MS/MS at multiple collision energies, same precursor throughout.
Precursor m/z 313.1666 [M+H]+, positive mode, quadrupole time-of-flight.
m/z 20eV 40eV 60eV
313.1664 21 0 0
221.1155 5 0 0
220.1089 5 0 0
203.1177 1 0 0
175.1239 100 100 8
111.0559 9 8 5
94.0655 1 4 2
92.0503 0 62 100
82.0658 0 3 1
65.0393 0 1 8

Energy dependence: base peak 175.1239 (C11H15N2+) at low CE -> 92.0503 (C6H6N+) at high CE.
fragments: 175.1239 C11H15N2+; 92.0503 C6H6N+
formula: C17H20N4O2
smiles: O=C(Nc1ncccc1O)C1CCCCN1Cc1cccnc1
name: N-(3-hydroxypyridin-2-yl)-1-[(pyridin-3-yl)methyl]piperidine-2-carboxamide
